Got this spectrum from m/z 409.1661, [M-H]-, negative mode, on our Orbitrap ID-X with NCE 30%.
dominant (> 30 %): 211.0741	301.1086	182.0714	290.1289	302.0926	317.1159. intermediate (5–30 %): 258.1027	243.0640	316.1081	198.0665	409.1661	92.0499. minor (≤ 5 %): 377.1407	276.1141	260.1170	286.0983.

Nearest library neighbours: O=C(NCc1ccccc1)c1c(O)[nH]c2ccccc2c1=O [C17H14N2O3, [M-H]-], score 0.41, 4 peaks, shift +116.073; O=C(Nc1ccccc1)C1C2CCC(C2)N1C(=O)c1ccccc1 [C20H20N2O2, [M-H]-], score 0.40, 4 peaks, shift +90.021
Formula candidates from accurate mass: C25H22N4O2 (-2.2 ppm), C12H26F4N6O3S (+2.6 ppm), C12H29F3N6O2S2 (-2.9 ppm), C25H27FO2S (+4.4 ppm), C17H28F6O2S (+4.8 ppm); 69 CHNOPSFCl formulas within 5 ppm
Deduce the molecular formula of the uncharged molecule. C25H22N4O2
Degrees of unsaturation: 17
Best-matching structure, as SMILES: c1ccc2c(c1)nc1n2C(c2ccccc2OC)C(C(=O)Nc2ccccc2)=C(C)N1
